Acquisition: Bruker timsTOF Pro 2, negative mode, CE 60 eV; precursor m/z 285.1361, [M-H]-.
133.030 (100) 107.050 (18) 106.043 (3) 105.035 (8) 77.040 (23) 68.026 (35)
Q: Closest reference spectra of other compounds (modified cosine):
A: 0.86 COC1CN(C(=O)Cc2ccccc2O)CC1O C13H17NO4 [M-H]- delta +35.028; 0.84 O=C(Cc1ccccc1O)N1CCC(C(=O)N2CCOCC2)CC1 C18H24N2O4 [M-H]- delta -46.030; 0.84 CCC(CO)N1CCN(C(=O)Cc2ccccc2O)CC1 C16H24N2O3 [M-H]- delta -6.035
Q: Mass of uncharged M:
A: 286.1430
Q: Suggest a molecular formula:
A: C15H18N4O2
Q: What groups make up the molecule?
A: amide, phenol, benzene ring, pyrrolidine
Q: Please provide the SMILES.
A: C(C(=O)N1CCCC1Cn1ccnn1)c1ccccc1O
